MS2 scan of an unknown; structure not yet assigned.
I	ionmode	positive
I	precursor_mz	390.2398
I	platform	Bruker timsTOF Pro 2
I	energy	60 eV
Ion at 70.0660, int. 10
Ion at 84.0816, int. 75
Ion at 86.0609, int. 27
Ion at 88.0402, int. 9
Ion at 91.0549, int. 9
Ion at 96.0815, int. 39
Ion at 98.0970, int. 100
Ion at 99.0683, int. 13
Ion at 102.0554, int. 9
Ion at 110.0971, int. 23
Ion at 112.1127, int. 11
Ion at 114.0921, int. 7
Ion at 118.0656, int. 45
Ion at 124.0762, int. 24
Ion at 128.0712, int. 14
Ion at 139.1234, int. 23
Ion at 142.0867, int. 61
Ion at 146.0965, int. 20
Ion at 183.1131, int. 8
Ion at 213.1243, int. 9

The [M+H]+ assignment implies a neutral mass of 390.2398 - 1.0073 = 389.2325 Da.
Formula: C21H31N3O4, +2.7 ppm, RDBE 8 (one of 41 candidates at 10 ppm).
So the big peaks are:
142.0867 C7H12NO2+, loss of C14H20N2O2
118.0656 C8H8N+, loss of C13H24N2O4
98.0970 C6H12N+, loss of C15H20N2O4
96.0815 C6H10N+, loss of C15H22N2O4
84.0816 C5H10N+, loss of C16H22N2O4
Fragmentation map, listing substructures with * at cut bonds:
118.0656 *C(c1ccccc1)N(*)C
This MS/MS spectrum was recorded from CN(CC1OCCN(C)C1c1ccccc1)C1CCCCN(CC(=O)O)C1=O, which has the formula C21H31N3O4.
